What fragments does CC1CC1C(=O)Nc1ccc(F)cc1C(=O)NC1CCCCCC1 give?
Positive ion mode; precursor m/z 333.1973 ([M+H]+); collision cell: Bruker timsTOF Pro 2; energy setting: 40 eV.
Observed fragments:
No.	peak_mz	Relative intensity (%)	Annotation
1	220.077	95	C12H11FNO2+
2	202.067	26	C12H9FNO+
3	192.083	12	C11H11FNO+
4	192.046	47	C10H7FNO2+
5	180.046	33	C9H7FNO2+
6	179.038	10	C9H6FNO2+
7	174.072	13	C11H9FN+
8	164.088	11	C10H11FN+
9	164.051	13	C9H7FNO+
10	164.015	44	C8H3FNO2+
11	150.036	17	C8H5FNO+
12	147.061	7
13	138.035	40	C7H5FNO+
14	114.128	19	C7H16N+
15	97.101	33	C7H13+
16	83.049	100	C5H7O+
